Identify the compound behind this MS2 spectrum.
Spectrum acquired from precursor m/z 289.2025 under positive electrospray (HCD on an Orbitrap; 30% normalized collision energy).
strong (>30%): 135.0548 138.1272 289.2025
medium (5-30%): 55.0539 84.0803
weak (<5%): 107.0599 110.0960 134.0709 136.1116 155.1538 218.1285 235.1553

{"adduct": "[M+H]+", "neutral_mass": "288.1950", "fragments": "235.1553 C12H19N4O+, 138.1272 C9H16N+, 135.0548 C7H7N2O+, 84.0803 C5H10N+, 55.0539 C4H7+", "formula": "C16H24N4O", "groups": "amide; tertiary amine; piperidine", "smiles": "O=C(CCc1cnccn1)NC1CCN(CC2CC2)CC1"}
